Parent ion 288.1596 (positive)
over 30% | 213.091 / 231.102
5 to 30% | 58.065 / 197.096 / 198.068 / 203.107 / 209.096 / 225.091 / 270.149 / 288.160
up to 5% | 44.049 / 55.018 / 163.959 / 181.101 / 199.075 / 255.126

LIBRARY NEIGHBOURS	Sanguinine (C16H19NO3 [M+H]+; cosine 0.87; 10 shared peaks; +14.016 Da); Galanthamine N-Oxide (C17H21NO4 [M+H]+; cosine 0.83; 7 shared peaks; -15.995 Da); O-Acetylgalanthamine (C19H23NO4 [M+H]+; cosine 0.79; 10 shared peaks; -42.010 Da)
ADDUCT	[M+H]+
NEUTRAL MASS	287.1521
CANDIDATE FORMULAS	C17H21NO3 (+0.6 ppm), C12H24F3NOS (-2.6 ppm), C12H22ClN5O (+3.6 ppm); 10 CHNOPSFCl formulas within 5 ppm
FORMULA	C17H21NO3
CLASS	Amaryllidaceae alkaloids / Galanthamine-type amaryllidaceae alkaloids
NP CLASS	Alkaloids > Tyrosine alkaloids
SMILES	C1CN(C)Cc2ccc(OC)c3c2C12C=CC(O)CC2O3
NAME	galanthamine
MAIN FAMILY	Amaryllidaceae
INSTRUMENT	Orbitrap ID-X
COLLISION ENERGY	NCE 30
